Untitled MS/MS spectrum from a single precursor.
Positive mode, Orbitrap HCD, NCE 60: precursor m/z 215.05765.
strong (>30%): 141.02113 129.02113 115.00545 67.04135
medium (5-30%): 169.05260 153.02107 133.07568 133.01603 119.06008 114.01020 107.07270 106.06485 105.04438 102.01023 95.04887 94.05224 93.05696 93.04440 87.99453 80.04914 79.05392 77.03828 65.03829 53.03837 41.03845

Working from [M+H]+: M = 215.05765 - 1.0073 = 214.0504 Da.
Candidate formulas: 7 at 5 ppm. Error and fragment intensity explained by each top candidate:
C7H7FN4O3 +0.7 ppm, 46%
C8H11N2O3P -1.7 ppm, 97%
C9H11ClN2O2 -2.5 ppm, 100%
C6H14O6S -3.4 ppm, 46%
Best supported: C9H11ClN2O2, mass error -2.5 ppm, RDBE 5.
Going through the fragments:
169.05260 C8H10ClN2+, loss of formic acid (or H2O + CO) (CH2O2)
141.02113 C6H6ClN2+, loss of C3H6O2
133.07568 C8H9N2+, loss of CH3ClO2
129.02113 C5H6ClN2+, loss of C4H6O2
119.06008 C7H7N2+, loss of C2H5ClO2
115.00545 C4H4ClN2+, loss of C5H8O2
114.01020 C5H5ClN+, loss of C4H7NO2
105.04438 C6H5N2+, loss of C3H7ClO2
41.03845 C3H5+, loss of C6H7ClN2O2
Assign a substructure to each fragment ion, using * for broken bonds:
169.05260 *C(C)n1cc(Cl)c(C2CC2)n1
141.02113 *n1cc(Cl)c(C2CC2)n1
133.07568 *c1cn(C(*)C)nc1C1CC1
129.02113 *c1nn(C(*)C)cc1Cl
We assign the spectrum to 2-(4-chloro-3-cyclopropyl-1H-pyrazol-1-yl)propanoic acid, formula C9H11ClN2O2, SMILES CC(C(=O)O)n1cc(Cl)c(C2CC2)n1.
Why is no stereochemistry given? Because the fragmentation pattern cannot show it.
